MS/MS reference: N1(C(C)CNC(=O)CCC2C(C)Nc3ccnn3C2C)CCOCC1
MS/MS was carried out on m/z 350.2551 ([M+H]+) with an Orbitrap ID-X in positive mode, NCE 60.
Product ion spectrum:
# STRONG (> 30 %)
110.0710
# MEDIUM (5–30 %)
58.0649, 162.1026
# WEAK (≤ 5 %)
95.0852, 128.1068, 154.1226
